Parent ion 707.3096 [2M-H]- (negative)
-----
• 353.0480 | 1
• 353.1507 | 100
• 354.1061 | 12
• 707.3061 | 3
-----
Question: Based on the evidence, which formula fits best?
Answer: C20H22N2O4
Question: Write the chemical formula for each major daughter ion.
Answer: 353.1507 C20H21N2O4-
Question: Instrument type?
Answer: Bruker timsTOF Pro 2
Question: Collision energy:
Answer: 20 eV
Question: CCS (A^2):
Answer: 258.6
